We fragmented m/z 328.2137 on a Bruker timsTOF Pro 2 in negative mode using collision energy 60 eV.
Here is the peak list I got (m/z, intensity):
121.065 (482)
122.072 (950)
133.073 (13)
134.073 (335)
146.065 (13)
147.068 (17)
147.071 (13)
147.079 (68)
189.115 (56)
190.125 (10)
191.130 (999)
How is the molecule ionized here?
[M-H]-
Chemical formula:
C18H27N5O
Connectivity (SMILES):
O=C(NCC1CC=CCC1)N1CCCC(c2n[nH]c(C3CC3)n2)C1
State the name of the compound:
N-[(cyclohex-3-en-1-yl)methyl]-3-(5-cyclopropyl-1H-1,2,4-triazol-3-yl)piperidine-1-carboxamide
